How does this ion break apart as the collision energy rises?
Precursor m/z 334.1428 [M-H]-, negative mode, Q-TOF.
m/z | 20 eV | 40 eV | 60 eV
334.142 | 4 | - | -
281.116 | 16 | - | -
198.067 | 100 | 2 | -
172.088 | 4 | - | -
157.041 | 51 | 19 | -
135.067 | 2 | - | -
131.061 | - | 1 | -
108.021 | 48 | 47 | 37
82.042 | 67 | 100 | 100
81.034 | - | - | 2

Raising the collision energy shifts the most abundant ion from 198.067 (C11H8N3O-) to 82.042 (C3H4N3-).
Q: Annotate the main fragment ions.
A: 281.116 C14H13N6O-, 198.067 C11H8N3O-, 108.021 C4H2N3O-, 82.042 C3H4N3-
Q: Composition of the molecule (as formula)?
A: C17H17N7O
Q: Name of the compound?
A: 1-[1-(2-cyanoethyl)-1H-pyrazol-3-yl]-3-(3-methyl-1-phenyl-1H-pyrazol-4-yl)urea
Q: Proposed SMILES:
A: Cc1nn(-c2ccccc2)cc1NC(=O)Nc1ccn(CCC#N)n1
